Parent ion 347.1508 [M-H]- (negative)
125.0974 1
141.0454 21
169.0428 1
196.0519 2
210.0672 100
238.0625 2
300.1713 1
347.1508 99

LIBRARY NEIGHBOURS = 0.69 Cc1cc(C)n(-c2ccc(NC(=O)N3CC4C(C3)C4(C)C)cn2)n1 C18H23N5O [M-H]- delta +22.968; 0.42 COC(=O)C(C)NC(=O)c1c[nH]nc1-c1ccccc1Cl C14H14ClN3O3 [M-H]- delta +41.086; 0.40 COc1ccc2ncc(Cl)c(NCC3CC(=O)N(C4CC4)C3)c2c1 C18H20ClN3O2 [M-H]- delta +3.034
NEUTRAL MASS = 348.1586
CANDIDATE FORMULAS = C20H20N4O2 (-1.6 ppm), C10H21FN10OS (-6.8 ppm), C9H26Cl2N8O2 (+7.2 ppm); 61 CHNOPSFCl formulas within 10 ppm
FORMULA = C20H20N4O2
SMILES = O=C1c2cnn(-c3ccccc3)c2CN1CC(=O)N1C2C=CCC1CC2
INSTRUMENT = Bruker timsTOF Pro 2
COLLISION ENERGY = 20/40/60 eV combined
CCS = 186.5
